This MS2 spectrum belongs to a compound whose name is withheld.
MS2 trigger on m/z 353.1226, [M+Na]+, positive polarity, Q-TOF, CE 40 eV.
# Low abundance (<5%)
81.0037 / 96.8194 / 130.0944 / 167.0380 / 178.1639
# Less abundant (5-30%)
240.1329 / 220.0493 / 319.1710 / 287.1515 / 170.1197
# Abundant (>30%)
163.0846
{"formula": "C16H18N4O4", "smiles": "Cc1occc1-c1cc(NC(=O)N2CC(NC(=O)C3CC3)C2)no1"}
